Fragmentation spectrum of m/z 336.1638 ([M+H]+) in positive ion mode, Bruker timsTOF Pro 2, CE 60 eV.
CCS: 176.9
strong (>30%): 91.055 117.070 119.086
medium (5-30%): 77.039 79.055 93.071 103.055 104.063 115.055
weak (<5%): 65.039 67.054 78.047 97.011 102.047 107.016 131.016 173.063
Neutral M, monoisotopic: 335.1555. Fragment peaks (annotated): 119.086 C9H11+, 117.070 C9H9+, 115.055 C9H7+, 104.063 C8H8+, 103.055 C8H7+, 93.071 C7H9+, 91.055 C7H7+, 77.039 C6H5+. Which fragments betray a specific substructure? 91.055 = benzyl/tropylium; 77.039 = phenyl. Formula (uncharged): C18H25NO3S. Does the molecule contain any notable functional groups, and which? amide, sulfone, benzene ring. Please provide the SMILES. CCc1ccccc1CC(=O)N1CCCS(=O)(=O)CC1C1CC1. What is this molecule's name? 3-cyclopropyl-4-[2-(2-ethylphenyl)acetyl]-1lambda6,4-thiazepane-1,1-dione.
